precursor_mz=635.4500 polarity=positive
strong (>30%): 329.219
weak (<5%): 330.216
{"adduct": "[2M+Na]+", "neutral_mass": "306.2307", "formula": "C18H30N2O2", "precursor_ion": "C36H60N4NaO4+", "fragments": "329.219 C18H30N2NaO2+", "instrument": "Bruker timsTOF Pro 2", "collision_energy": "40 eV", "ccs": "276.6"}
